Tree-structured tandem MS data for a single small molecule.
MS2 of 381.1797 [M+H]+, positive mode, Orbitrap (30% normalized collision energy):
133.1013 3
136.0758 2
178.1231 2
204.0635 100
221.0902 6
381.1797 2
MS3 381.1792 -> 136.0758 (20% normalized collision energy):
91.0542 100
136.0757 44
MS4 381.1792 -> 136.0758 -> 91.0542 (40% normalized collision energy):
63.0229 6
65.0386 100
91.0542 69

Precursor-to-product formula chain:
C20H24F3N2O2+ -(C12H14F3NO)-> C8H10NO+ -(CH3NO)-> C7H7+
Formula: C20H23F3N2O2
Smiles: CC(C)c1ccc(CC(=O)NC(C)c2ccc(OCC(F)(F)F)cn2)cc1
